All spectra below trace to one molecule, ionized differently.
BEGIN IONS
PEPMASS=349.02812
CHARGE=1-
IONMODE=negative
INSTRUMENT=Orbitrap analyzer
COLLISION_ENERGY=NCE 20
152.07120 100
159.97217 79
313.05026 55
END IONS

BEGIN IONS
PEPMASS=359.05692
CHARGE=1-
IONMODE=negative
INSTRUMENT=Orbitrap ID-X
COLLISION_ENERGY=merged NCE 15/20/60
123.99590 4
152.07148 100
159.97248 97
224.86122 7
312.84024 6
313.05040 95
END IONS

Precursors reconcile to 314.0587 from 349.02812 as [M+Cl]-, 314.0587 from 359.05692 as [M+HCOO]-.
{"formula": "C14H16Cl2N2O2", "fragments": "from the [M+HCOO]- precursor, 313.05040 C14H15Cl2N2O2-, 159.97248 C6H4Cl2N-, 152.07148 C8H10NO2-, 123.99590 C6H3ClN-", "smiles": "NC(=O)C1CCCCC1C(=O)Nc1ccc(Cl)c(Cl)c1", "name": "Lu AF21934"}
